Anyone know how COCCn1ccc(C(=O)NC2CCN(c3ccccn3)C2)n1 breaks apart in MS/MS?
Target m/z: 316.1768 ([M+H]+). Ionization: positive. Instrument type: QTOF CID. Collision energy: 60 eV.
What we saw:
> 78.035 100 C5H4N+,
> 95.025 96 C4H3N2O+,
> 132.069 73 C8H8N2+,
> 131.061 52 C8H7N2+,
> 153.067 49 C7H9N2O2+,
> 107.062 44 C6H7N2+,
> 147.092 34 C9H11N2+,
> 145.077 29 C9H9N2+
